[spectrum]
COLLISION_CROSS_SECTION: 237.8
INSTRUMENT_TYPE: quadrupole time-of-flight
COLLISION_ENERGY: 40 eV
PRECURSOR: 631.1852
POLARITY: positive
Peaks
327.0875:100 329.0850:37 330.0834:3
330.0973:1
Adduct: [2M+Na]+
Formula: C16H17ClN2O2
